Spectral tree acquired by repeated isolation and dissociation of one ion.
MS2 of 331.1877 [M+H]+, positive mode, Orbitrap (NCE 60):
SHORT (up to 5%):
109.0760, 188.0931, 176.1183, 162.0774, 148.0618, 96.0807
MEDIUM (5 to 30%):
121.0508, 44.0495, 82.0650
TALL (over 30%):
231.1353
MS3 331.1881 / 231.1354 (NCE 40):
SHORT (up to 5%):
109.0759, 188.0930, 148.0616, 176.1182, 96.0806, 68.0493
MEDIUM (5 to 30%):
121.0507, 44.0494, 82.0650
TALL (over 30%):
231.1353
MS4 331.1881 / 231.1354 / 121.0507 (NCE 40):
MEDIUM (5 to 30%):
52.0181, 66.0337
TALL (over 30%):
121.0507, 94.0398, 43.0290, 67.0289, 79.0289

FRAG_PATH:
C16H23N6O2+, minus C5H8O2 gives C11H15N6+, minus C6H10N2 gives C5H5N4+
Formula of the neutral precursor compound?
C16H22N6O2
Structure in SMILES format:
CC(C)(C)OC(=O)N1CC2CN(c3ccc4nncn4n3)CC2C1
